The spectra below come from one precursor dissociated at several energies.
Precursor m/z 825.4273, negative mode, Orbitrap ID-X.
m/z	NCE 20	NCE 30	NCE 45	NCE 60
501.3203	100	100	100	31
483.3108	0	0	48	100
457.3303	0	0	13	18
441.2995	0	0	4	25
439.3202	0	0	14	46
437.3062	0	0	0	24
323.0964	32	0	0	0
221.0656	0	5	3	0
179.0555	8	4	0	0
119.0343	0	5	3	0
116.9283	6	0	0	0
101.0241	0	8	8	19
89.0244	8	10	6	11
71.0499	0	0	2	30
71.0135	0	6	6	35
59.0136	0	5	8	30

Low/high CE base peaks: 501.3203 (C30H45O6-) / 483.3108 (C30H43O5-).
1. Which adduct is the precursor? [M-H]-
2. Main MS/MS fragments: 501.3203 C30H45O6-, 483.3108 C30H43O5-, 457.3303 C29H45O4-, 441.2995 C28H41O4-, 439.3202 C29H43O3-, 437.3062 C29H41O3-, 101.0241 C4H5O3-, 89.0244 C3H5O3-
3. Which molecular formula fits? C42H66O16
4. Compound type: Prenol lipids / Terpene glycosides
5. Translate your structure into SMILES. CC1CCC2(C(=O)OC3OC(COC4OC(CO)C(O)C(O)C4O)C(O)C(O)C3O)CCC3(C)C(=CCC4C5(C)CCC(O)C(C)(C(=O)O)C5CCC43C)C2C1(C)O
